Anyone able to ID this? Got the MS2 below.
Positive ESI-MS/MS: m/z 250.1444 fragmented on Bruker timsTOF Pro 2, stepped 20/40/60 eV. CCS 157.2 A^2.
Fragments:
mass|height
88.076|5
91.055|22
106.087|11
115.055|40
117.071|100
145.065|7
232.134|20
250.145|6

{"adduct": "[M+H]+", "formula": "C14H19NO3", "smiles": "CC(O)C(O)CNC(=O)C1Cc2ccccc2C1", "name": "N-(2,3-dihydroxybutyl)-2,3-dihydro-1H-indene-2-carboxamide"}
